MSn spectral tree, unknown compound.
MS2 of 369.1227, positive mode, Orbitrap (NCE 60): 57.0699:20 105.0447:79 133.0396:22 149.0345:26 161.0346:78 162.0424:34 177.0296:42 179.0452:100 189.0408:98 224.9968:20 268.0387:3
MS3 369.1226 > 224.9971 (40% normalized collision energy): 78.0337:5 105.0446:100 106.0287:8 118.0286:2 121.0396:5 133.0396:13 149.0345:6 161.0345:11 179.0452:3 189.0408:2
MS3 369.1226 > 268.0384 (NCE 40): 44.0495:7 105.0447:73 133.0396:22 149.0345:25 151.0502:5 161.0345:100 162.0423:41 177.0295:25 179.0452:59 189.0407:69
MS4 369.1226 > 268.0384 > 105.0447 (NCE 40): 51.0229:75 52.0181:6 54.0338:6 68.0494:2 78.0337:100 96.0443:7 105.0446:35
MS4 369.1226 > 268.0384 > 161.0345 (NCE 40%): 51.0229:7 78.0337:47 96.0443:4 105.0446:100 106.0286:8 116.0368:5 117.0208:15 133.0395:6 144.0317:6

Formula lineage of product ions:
C15H21N4O5S+ -(C7H16N2O)-> C8H5N2O4S+
C15H21N4O5S+ -(C5H11NO)-> C10H10N3O4S+ -(C2H5NO2S)-> C8H5N2O2+
adduct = [M+H]+
formula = C15H20N4O5S
smiles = CC(NS(=O)(=O)c1ccc2[nH]c(=O)c(=O)[nH]c2c1)C(=O)NC(C)(C)C
